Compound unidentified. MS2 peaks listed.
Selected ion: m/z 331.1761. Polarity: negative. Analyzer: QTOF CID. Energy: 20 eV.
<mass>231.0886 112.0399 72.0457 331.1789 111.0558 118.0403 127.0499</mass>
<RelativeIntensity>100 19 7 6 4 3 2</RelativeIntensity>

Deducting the [M-H]- adduct from the precursor gives 331.1761 + 1.0073 = 332.1834 Da.
29 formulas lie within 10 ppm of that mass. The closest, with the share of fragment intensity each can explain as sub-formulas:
C10H21FN10O2 +0.2 ppm, 100%
C15H23F3N4O +3.0 ppm, 100%
C13H20N10O +3.7 ppm, 100%
C17H24N4O3 -4.4 ppm, 100%
C10H24N10OS -6.5 ppm, 100%
C17H24N4O3 and C13H20N10O tie on the fragments. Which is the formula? C17H24N4O3 (-4.4 ppm, RDBE 8).
Explained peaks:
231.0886 C11H11N4O2-, loss of C6H12O
112.0399 C5H6NO2-, loss of C12H17N3O
72.0457 C3H6NO-, loss of C14H17N3O2
Which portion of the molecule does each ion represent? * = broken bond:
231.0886 *CC(=O)N(C)Cc1nc(-c2cccnc2)no1
What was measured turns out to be C(=O)(CC(O)CC(C)(C)C)N(C)Cc1nc(-c2cccnc2)no1, i.e. C17H24N4O3.
Stereochemistry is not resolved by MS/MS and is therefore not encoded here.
